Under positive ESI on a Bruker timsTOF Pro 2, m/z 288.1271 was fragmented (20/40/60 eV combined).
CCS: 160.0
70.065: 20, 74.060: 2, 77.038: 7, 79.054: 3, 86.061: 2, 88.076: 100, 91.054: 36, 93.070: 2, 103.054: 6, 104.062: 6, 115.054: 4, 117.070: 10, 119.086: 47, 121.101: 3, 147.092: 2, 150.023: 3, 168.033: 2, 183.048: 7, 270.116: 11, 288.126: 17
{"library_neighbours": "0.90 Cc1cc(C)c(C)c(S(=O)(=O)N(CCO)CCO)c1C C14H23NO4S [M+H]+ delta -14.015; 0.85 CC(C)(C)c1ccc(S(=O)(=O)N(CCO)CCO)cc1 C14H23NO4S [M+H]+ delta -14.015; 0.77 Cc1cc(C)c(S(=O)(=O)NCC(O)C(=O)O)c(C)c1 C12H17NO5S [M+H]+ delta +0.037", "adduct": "[M+H]+", "neutral_mass": "287.1191", "formula": "C13H21NO4S", "neutral_losses": "H2O (water) to 270.116", "smiles": "Cc1cc(C)c(S(=O)(=O)N(CCO)CCO)cc1C"}
